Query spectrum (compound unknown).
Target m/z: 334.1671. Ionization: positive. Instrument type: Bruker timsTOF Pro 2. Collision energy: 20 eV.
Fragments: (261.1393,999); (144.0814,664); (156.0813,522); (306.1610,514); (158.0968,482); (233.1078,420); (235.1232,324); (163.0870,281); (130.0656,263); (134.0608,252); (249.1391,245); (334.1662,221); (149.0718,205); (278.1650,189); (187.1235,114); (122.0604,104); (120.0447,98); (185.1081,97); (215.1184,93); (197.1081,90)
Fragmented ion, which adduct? [M+H]+. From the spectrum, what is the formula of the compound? C19H19N5O. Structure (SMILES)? O=C(Cn1nnc2ccccc21)NCCCc1c[nH]c2ccccc12.
